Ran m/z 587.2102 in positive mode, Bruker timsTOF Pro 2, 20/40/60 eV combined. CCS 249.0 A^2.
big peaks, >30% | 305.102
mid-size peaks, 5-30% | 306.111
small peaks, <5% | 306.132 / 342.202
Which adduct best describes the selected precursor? [2M+Na]+
Chemical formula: C15H14N4O2
